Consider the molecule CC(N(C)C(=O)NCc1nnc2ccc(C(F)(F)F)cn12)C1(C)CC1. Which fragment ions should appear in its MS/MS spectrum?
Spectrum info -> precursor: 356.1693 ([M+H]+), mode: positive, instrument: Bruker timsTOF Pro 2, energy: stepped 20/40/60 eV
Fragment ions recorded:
**Weak** 161.033 / 217.071 [C8H8F3N4+]
**Medium** 141.027 / 146.022 / 188.044 [C7H5F3N3+] / 274.092 [C10H11F3N5O+]
**Strong** 200.044 [C8H5F3N3+] / 243.050 [C9H6F3N4O+] / 356.171 [C16H21F3N5O+]
Collision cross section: 182.2
